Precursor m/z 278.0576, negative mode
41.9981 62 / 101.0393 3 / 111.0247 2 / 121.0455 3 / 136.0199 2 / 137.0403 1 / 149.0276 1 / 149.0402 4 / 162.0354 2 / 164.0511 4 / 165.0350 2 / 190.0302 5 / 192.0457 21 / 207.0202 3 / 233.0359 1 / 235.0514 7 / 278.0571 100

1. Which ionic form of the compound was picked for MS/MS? [M-H]-
2. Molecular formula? C12H10FN3O4
3. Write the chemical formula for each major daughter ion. 235.0514 C11H8FN2O3-; 192.0457 C10H7FNO2-; 190.0302 C10H5FNO2-; 101.0393 C8H5-; 41.9981 CNO-
4. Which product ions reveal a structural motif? 41.9981 = cyanate
5. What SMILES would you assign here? NC(=O)C1CC2(NC(=O)NC2=O)c2cc(F)ccc2O1
6. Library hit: Fidarestat
7. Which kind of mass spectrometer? Orbitrap ID-X, MSn scans merged into one pseudo-MS2
8. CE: stepped or merged NCE 20/30/40/60
